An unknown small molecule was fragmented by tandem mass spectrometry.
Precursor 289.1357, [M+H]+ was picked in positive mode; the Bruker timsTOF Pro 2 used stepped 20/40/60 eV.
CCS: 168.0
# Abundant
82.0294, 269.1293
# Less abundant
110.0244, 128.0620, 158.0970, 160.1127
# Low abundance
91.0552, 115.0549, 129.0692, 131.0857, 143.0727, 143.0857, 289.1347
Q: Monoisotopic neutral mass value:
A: 288.1274
Q: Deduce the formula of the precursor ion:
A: C16H18FN2O2+
Q: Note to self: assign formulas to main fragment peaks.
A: 269.1293 C16H17N2O2+; 158.0970 C11H12N+; 129.0692 C10H9+; 128.0620 C10H8+; 110.0244 C5H4NO2+
Q: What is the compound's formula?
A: C16H17FN2O2
Q: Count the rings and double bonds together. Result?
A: 9
Q: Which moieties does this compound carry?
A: amide; benzene ring; pyrrolidine
Q: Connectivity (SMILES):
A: O=C(c1cc(C)no1)N1CCC(F)(c2ccccc2C)C1
